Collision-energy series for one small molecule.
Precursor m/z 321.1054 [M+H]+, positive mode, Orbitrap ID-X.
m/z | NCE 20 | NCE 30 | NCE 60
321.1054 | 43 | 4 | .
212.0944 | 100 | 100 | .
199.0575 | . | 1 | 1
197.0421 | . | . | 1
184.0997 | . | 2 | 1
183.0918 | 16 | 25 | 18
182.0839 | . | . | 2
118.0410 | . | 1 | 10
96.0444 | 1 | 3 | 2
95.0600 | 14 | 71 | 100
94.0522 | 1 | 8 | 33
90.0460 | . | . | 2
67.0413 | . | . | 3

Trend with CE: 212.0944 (C13H12N2O+) dominant early, 95.0600 (C5H7N2+) dominant late.
FORMULA: C19H16N2OS
SMILES: O=C(Nc1ccncc1)C(Sc1ccccc1)c1ccccc1
